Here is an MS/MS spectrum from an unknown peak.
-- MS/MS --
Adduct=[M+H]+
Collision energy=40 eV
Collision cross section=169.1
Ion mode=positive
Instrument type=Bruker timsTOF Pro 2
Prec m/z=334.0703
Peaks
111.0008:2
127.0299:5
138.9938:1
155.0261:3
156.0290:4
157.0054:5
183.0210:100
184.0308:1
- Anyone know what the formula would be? C14H12ClN5O3
- SMILES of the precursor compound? Cn1ncc2c(=O)n(Cc3cc4c(cc3Cl)OCCO4)nnc21
